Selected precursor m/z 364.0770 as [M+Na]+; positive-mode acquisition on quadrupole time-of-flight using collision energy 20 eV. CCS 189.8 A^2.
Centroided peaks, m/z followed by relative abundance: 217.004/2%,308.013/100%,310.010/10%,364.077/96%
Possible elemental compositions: C14H17ClFN5S (+0.2 ppm), C14H19N3O3S2 (+2.9 ppm), C13H14F2N5O2P (+7.2 ppm), C11H21ClFN5S2 (-9.7 ppm); 81 CHNOPSFCl formulas within 10 ppm
Which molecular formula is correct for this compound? C14H19N3O3S2
Assign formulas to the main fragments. 308.013 C10H11N3NaO3S2+
Can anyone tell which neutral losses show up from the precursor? C4H8 (butene) to 308.013
Proposed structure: CC(C)(C)S(=O)(=O)CCNC(=O)c1cc(-c2cccs2)n[nH]1
